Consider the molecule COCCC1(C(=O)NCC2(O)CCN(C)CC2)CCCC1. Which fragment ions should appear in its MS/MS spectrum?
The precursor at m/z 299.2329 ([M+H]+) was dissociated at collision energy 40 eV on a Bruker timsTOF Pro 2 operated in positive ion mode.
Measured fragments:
95.086: I = 100 C7H11+; 206.155: I = 10 C13H20NO+; 110.097: I = 9 C7H12N+; 127.112: I = 5 C8H15O+; 93.070: I = 4 C7H9+
CCS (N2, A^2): 172.7
